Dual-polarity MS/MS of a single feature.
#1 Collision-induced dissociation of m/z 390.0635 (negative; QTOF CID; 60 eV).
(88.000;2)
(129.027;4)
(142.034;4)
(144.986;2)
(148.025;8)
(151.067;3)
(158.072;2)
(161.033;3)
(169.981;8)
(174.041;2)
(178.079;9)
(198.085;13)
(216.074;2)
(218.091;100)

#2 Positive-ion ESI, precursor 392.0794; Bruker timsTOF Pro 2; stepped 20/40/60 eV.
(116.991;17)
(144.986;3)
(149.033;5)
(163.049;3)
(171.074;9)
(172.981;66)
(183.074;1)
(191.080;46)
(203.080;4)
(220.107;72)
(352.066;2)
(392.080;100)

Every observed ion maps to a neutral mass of 391.0708 from 390.0635 as [M-H]-; 391.0721 from 392.0794 as [M+H]+.
1. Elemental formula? C16H14ClF4N3O2
2. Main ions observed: from the [M-H]- precursor, 218.091 C9H11F3N3-, 198.085 C9H10F2N3-, 178.079 C9H9FN3-, 169.981 C7H2ClFNO-, 148.025 C5H3F3N2-
3. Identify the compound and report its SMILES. O=C(c1cc(F)cc(Cl)c1O)N1CCCC(c2ncc(C(F)(F)F)[nH]2)C1
4. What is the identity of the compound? 2-chloro-4-fluoro-6-{3-[5-(trifluoromethyl)-1H-imidazol-2-yl]piperidine-1-carbonyl}phenol
